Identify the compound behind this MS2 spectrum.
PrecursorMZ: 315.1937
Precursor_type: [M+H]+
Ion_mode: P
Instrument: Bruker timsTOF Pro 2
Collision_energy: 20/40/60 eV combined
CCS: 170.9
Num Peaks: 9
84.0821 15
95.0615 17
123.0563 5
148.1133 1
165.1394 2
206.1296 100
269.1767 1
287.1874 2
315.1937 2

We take [M+H]+, so the intact neutral weighs 315.1937 - 1.0073 = 314.1864 Da.
Of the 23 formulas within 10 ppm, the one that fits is C16H22N6O (+2.9 ppm, RDBE 9).
Which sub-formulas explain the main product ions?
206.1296 C11H16N3O+, loss of C5H7N3
123.0563 C6H7N2O+, loss of C10H16N4
95.0615 C5H7N2+, loss of C11H16N4O
84.0821 C5H10N+, loss of C11H13N5O
Compound: Cn1ccc(CC(=O)N2CCCC2Cn2cc(C3CC3)nn2)n1; Formula: C16H22N6O
